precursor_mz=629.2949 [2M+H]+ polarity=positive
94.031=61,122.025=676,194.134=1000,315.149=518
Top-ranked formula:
C18H19FN2O2
Can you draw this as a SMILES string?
O=C(c1ccc[nH]c1=O)N1CCC(Cc2ccc(F)cc2)CC1
Which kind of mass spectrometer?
Bruker timsTOF Pro 2
Which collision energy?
60 eV
CCS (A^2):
293.8
